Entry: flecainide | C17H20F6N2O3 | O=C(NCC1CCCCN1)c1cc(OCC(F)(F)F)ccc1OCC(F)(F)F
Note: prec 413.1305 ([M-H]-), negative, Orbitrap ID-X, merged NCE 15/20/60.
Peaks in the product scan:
Ion m/z | Abund | annotation
125.0233 | 7 | 
135.0078 | 7 | 
146.0234 | 15 | 
159.0312 | 30 | 
174.0182 | 7 | 
192.0088 | 34 | 
269.0918 | 9 | 
270.0996 | 100 | 
290.1059 | 80 | 
353.1102 | 34 | C15H15F6N2O-
373.1167 | 29 | C17H17F4N2O3-
